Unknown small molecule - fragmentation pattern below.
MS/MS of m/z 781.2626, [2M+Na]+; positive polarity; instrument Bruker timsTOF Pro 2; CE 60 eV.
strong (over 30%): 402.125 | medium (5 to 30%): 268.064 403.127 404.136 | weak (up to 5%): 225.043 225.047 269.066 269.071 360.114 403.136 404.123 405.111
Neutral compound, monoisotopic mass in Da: 379.1354
Calculated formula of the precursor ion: C42H42N6NaO4S2+
Major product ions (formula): 402.125 C21H21N3NaO2S+
Fragment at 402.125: C21H21N3NaO2S+
Candidate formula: C21H21N3O2S
Index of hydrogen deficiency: 13
What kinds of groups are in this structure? amide; aniline nitrogen; benzene ring; thiazole
Structure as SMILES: CC(=O)N(c1ccc(C)cc1)c1nc(CN2CCOc3ccccc32)cs1
Q: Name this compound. N-{4-[(3,4-dihydro-2H-1,4-benzoxazin-4-yl)methyl]-1,3-thiazol-2-yl}-N-(4-methylphenyl)acetamide
